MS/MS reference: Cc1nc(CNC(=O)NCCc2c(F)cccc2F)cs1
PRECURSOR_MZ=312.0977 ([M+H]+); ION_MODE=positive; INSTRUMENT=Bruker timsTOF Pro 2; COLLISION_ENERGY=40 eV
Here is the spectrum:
70.995 (12), 112.022 (100), 114.018 (6), 121.045 (3, C8H6F+), 129.048 (5, C5H9N2S+), 141.052 (12, C8H7F2+)
Ion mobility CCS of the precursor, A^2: 166.7
